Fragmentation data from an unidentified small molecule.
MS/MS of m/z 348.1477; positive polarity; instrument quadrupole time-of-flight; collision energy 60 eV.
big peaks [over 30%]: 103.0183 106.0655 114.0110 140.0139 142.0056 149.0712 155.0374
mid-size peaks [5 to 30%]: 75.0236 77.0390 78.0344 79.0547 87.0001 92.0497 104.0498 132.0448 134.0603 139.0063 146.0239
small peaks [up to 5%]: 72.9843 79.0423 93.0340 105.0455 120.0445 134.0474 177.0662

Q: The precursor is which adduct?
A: [M+H]+
Q: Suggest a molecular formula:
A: C18H22ClN3O2
Q: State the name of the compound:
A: N-[4-(tert-butylcarbamoyl)phenyl]-4-chloro-N,1-dimethyl-1H-pyrrole-2-carboxamide
Q: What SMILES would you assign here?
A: CN(C(=O)c1cc(Cl)cn1C)c1ccc(C(=O)NC(C)(C)C)cc1
